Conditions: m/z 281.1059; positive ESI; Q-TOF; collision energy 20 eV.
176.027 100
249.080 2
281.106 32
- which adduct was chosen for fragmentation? [M+H]+
- What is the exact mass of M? 280.0979
- Deduce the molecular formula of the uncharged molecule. C14H17ClN2O2
- Can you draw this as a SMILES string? COCC(CO)NCc1ccc(Cl)c2cccnc12
